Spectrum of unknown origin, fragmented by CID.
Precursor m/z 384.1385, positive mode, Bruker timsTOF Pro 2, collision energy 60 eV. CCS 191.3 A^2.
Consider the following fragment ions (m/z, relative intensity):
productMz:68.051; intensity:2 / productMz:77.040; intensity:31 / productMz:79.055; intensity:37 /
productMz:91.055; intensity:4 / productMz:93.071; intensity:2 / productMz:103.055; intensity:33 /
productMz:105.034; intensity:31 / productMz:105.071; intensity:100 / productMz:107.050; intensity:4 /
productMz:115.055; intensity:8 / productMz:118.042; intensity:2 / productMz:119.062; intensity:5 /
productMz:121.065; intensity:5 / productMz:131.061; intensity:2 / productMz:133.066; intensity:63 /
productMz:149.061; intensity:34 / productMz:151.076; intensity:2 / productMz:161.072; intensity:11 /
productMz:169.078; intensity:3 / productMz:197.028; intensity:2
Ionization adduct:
[M+H]+
Molecular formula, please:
C20H21N3O3S
Which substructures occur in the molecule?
sulfonamide; benzene ring; pyrrolidine; pyrazole
Assigned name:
1-[1-(3,4-dihydro-2H-1-benzopyran-6-sulfonyl)pyrrolidin-3-yl]-1H-indazole
Give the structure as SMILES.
O=S(=O)(c1ccc2c(c1)CCCO2)N1CCC(n2ncc3ccccc32)C1
